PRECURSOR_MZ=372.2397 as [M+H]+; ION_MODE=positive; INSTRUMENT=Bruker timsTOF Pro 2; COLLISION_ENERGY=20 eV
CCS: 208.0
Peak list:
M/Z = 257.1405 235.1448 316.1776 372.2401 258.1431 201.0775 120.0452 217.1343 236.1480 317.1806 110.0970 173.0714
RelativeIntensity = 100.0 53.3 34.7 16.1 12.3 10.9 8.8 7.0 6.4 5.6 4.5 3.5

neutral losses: C4H8 (butene) to 316.1776
formula: C20H29N5O2
smiles: CC(C)(C)n1cc(CNc2ccc(C(=O)N3CCC(CO)CC3)cc2)nn1
